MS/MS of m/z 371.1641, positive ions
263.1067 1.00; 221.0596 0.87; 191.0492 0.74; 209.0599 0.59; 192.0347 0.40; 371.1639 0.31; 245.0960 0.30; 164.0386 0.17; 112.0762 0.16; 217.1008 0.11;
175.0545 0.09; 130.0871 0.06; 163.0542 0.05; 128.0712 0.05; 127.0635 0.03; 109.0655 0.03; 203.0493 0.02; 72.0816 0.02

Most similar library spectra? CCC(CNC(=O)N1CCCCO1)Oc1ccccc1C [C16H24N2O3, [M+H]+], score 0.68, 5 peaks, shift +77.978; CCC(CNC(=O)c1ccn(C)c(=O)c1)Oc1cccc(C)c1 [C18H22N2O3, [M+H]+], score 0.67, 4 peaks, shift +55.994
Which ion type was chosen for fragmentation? [M+H]+
Which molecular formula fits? C17H26N2O5S
Main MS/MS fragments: 263.1067 C10H19N2O4S+; 245.0960 C10H17N2O3S+; 217.1008 C9H17N2O2S+; 192.0347 C6H10NO4S+; 164.0386 C5H10NO3S+; 130.0871 C6H12NO2+; 128.0712 C6H10NO2+; 112.0762 C6H10NO+
From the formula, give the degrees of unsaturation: 6
Annotation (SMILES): CCC(CNS(=O)(=O)N1CCC(C(=O)O)CC1)Oc1cccc(C)c1
MS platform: Bruker timsTOF Pro 2
Energy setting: 20 eV
CCS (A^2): 180.6
